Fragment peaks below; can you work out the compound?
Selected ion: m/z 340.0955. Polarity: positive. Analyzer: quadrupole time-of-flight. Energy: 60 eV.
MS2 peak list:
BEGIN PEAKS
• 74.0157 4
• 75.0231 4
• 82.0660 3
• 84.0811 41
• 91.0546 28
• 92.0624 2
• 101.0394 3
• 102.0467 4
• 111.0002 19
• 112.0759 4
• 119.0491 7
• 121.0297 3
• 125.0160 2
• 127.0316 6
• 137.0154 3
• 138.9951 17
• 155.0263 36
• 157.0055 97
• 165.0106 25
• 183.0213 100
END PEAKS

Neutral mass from [M+H]+: 340.0955 - 1.0073 = 339.0882 Da.
83 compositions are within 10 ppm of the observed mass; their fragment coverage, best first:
C16H18ClNO5 +2.6 ppm, 99%
C12H11F2N7O3 -2.7 ppm, 99%
C15H18NO6P +3.1 ppm, 99%
The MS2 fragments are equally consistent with C16H18ClNO5 and with C12H11F2N7O3; C16H18ClNO5 is the formula (+2.6 ppm, RDBE 8).
Interpretation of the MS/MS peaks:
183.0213 C9H8ClO2+, loss of C7H11NO3
157.0055 C7H6ClO2+, loss of C9H13NO3
155.0263 C8H8ClO+, loss of C8H11NO4
91.0546 C7H7+, loss of C9H12ClNO5; benzyl/tropylium
84.0811 C5H10N+, loss of C11H9ClO5
The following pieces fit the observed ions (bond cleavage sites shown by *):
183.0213 *Cc1cc(Cl)c2c(c1)OCCO2
84.0811 *N1CCC(*)(C)C1
Annotated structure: 1-[2-(8-chloro-2,3-dihydro-1,4-benzodioxin-6-yl)acetyl]-3-methylpyrrolidine-3-carboxylic acid (C16H18ClNO5), CC1(C(=O)O)CCN(C(=O)Cc2cc(Cl)c3c(c2)OCCO3)C1
Any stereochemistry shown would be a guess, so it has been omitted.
